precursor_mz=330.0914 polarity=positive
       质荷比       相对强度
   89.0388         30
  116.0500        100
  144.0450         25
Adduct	[M+H]+
Candidate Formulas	C12H18ClF2NO5 (-0.1 ppm), C13H16FN3O4S (-1.3 ppm), C16H15N3O3S (+2.2 ppm), C13H13F2N3O5 (+5.5 ppm), C9H17F5NO4P (+7.9 ppm); 71 CHNOPSFCl formulas within 10 ppm
Formula	C16H15N3O3S
Precursor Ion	C16H16N3O3S+
Fragments	144.0450 C9H6NO+; 116.0500 C8H6N+
Smiles	CCOC(=O)c1csc(CNC(=O)c2cc3ccccn3c2)n1
Instrument	Bruker timsTOF Pro 2
Collision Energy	60 eV
Ccs	179.0
